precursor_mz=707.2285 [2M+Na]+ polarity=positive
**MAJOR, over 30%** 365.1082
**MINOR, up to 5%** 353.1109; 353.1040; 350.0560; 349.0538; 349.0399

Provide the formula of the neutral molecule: C16H17F3N2O3
Total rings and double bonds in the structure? 8
Instrument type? Bruker timsTOF Pro 2
Collision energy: stepped 20/40/60 eV
Collision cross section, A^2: 241.1
